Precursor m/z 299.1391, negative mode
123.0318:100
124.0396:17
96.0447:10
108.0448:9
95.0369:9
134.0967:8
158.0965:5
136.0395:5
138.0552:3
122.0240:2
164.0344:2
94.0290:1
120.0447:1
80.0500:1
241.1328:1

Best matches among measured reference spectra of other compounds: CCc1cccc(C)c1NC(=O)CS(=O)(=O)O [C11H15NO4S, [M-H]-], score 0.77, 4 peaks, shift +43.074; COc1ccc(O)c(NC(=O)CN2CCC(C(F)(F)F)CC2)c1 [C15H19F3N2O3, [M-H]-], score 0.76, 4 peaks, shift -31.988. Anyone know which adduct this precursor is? [M-H]-. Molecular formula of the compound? C17H20N2O3. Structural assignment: Cc1[nH]ccc(=O)c1OCC(=O)Nc1ccc(C(C)C)cc1. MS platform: Orbitrap ID-X. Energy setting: NCE 60.
